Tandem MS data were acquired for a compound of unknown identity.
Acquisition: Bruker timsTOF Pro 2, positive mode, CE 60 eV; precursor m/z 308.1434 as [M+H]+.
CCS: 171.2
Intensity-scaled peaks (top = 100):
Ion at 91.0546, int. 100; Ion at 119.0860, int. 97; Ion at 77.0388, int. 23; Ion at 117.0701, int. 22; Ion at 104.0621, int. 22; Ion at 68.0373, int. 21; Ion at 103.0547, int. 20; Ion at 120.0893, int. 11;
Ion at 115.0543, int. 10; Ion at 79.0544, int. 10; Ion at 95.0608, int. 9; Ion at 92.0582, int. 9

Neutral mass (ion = [M+H]+): 308.1434 - 1.0073 = 307.1361 Da.
30 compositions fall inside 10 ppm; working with C15H21N3O2S (+2.2 ppm; RDBE 7).
Main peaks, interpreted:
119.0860 C9H11+, loss of C6H11N3O2S
117.0701 C9H9+, loss of C6H13N3O2S
104.0621 C8H8+, loss of C7H14N3O2S
103.0547 C8H7+, loss of C7H15N3O2S
95.0608 C5H7N2+, loss of C10H15NO2S
77.0388 C6H5+, loss of C9H17N3O2S; phenyl
68.0373 C3H4N2+, loss of C12H18NO2S
Fragment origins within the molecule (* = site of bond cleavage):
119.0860 *c1c(C)cc(C)cc1C
117.0701 *c1c(C)cc(C)cc1C
95.0608 *CCn1ccnc1
68.0373 *n1ccnc1
Record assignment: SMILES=Cc1cc(C)c(S(=O)(=O)NCCCn2ccnc2)c(C)c1; formula=C15H21N3O2S
